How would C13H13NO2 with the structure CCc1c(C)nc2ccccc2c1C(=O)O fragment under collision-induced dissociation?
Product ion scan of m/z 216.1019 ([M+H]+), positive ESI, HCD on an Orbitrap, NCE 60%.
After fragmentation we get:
130.0649 (76), 142.0650 (98), 144.0806 (120), 156.0805 (285), 157.0883 (999), 170.0964 (88), 172.0756 (371), 173.0834 (112)
